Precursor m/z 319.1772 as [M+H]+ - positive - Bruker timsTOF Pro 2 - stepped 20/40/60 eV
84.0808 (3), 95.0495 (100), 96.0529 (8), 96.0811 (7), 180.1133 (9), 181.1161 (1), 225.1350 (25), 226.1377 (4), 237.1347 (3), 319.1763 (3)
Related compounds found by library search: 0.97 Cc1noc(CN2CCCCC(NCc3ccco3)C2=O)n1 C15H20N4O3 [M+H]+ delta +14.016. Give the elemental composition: C16H22N4O3. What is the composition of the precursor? C16H23N4O3+. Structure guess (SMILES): n1c(C)noc1CN1CCCCC(NCc2ccoc2C)C1=O. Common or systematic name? 1-[(3-methyl-1,2,4-oxadiazol-5-yl)methyl]-3-{[(2-methylfuran-3-yl)methyl]amino}azepan-2-one.
